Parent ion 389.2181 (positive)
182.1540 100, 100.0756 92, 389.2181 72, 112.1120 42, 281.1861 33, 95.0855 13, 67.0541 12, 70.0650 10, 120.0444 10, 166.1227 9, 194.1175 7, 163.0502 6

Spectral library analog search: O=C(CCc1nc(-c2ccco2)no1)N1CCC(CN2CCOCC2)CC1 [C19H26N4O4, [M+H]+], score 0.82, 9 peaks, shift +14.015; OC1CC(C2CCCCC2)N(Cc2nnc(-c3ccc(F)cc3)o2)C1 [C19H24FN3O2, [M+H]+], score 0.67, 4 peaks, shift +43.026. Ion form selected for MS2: [M+H]+. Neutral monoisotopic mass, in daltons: 388.2111. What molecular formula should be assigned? C20H28N4O4. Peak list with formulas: 194.1175 C11H16NO2+; 182.1540 C11H20NO+; 166.1227 C10H16NO+; 112.1120 C7H14N+; 100.0756 C5H10NO+; 95.0855 C7H11+; 70.0650 C4H8N+; 67.0541 C5H7+. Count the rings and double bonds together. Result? 9. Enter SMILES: O=C(CCc1nc(-c2ccco2)no1)N1CCC(CCN2CCOCC2)CC1. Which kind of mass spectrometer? Orbitrap ID-X. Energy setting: NCE 20/45/60 merged.
